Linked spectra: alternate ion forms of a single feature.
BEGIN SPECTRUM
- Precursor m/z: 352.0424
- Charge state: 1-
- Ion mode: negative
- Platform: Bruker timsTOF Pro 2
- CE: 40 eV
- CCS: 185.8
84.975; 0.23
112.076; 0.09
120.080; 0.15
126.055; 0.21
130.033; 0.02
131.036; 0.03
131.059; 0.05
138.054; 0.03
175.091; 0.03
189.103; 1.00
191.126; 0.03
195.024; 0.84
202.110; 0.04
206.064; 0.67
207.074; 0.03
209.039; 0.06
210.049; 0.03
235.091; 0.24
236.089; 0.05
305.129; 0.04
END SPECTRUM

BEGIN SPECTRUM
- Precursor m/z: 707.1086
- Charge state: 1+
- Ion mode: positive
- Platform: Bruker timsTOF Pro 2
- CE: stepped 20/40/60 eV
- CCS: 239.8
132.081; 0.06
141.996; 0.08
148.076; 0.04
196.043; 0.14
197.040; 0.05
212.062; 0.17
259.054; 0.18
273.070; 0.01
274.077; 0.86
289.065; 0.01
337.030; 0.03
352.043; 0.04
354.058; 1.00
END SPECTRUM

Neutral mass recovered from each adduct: 353.0497 from 352.0424 as [M-H]-, 353.0507 from 707.1086 as [2M+H]+.
formula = C14H15N3O4S2
fragments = from the [2M+H]+ precursor, 354.058 C14H16N3O4S2+; 259.054 C13H11N2O2S+; 196.043 C9H10NO2S+; 141.996 C5H4NO2S+; 132.081 C9H10N+
smiles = CC1Cc2cc(S(N)(=O)=O)ccc2N1Cc1csc([N+](=O)[O-])c1
